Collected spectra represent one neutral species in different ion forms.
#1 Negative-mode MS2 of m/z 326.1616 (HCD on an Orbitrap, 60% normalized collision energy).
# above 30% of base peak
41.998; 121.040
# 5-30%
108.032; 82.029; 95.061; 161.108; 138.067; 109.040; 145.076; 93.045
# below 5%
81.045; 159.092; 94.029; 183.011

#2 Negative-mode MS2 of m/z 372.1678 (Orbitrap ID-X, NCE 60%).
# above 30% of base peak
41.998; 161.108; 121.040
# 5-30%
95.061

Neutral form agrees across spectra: 327.1689 from 326.1616 as [M-H]-, 327.1696 from 372.1678 as [M+HCOO]-.
Formula: C17H21N5O2
Fragments: from the [M-H]- precursor, 161.108 C10H13N2-; 121.040 C6H5N2O-; 95.061 C5H7N2-; 82.029 C4H4NO-; 41.998 CNO-
Smiles: Cn1nccc1C12CCC(C1)C2C(=O)NCCc1cnc(=O)[nH]c1
